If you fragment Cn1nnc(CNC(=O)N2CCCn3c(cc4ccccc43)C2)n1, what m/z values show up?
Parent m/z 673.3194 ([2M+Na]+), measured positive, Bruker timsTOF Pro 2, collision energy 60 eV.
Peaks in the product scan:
Abundant [> 30 %]: [291.122 / 320.148 / 348.155]
Less abundant [5–30 %]: [135.054 / 162.039 / 209.106 / 265.119]
Collision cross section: 242.4
